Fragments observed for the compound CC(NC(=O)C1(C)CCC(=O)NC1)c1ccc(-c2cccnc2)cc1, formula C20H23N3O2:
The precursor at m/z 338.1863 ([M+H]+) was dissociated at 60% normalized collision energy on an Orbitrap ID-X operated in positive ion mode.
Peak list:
112.076 0.034
165.070 0.029
167.073 0.593
180.081 0.059
181.089 0.022
182.096 1.000
